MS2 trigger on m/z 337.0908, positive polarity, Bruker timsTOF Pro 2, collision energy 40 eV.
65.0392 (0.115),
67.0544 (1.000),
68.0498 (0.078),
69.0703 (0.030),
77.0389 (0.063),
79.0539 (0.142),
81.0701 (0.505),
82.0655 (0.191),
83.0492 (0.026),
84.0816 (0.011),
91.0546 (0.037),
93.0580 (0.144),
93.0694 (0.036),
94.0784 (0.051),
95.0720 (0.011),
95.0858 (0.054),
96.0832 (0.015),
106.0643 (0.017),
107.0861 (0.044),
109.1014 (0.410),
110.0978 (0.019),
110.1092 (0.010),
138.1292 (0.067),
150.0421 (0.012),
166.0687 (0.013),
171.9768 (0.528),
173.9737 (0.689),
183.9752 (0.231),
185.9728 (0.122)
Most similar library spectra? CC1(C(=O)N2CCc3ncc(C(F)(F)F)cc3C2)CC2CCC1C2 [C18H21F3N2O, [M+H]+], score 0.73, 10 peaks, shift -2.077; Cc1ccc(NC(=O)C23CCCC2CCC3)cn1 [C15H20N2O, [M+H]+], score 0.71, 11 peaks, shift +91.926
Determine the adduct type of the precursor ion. [M+H]+
Q: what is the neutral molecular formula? C16H21BrN2O
What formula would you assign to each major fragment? 183.9752 C7H7BrN+, 171.9768 C6H7BrN+, 109.1014 C8H13+, 81.0701 C6H9+, 67.0544 C5H7+
Putative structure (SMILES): CC(NCC(=O)Nc1cccc(Br)c1)C1CC1C1CC1
